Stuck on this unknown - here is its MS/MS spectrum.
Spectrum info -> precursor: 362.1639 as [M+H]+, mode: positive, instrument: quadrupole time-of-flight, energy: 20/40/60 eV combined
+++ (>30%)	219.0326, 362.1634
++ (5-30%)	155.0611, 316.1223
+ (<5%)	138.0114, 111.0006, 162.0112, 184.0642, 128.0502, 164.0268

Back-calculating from [M+H]+, 362.1639 - 1.0073 yields a neutral mass of 361.1566 Da.
Of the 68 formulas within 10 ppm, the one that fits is C19H24ClN3O2 (+2.5 ppm, RDBE 9).
Observed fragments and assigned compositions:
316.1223 C17H19ClN3O+, loss of ethanol (C2H6O)
219.0326 C11H8ClN2O+, loss of C8H17NO
155.0611 C10H7N2+, loss of C9H18ClNO2
111.0006 C6H4Cl+, loss of C13H21N3O2
Bond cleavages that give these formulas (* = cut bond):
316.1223 *CC1CCCN(C(=O)c2nn(-c3ccccc3Cl)cc2C)C1
219.0326 *C(=O)c1nn(-c2ccccc2Cl)cc1C
155.0611 *c1ccccc1-n1cc(C)c(*)n1
111.0006 *c1ccccc1Cl
We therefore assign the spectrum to c1c(C)c(C(=O)N2CCCC(COCC)C2)nn1-c1ccccc1Cl, a compound of formula C19H24ClN3O2.
